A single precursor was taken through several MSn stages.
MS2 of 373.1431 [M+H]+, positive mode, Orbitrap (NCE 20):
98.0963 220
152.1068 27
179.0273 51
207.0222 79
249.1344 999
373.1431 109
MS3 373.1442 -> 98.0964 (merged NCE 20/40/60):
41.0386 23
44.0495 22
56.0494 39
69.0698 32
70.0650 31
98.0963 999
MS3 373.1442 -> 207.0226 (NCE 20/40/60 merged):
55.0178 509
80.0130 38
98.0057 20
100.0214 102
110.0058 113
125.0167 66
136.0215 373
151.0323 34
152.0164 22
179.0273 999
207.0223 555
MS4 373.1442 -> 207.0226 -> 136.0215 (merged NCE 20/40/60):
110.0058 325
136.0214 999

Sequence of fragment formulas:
C17H21N6O2S+ -(C11H9N5O2S)-> C6H12N+
Question: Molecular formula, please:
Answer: C17H20N6O2S
Question: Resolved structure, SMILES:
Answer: O=C(CCc1nc(-c2cccs2)no1)N1CCC(Cn2ccnn2)CC1
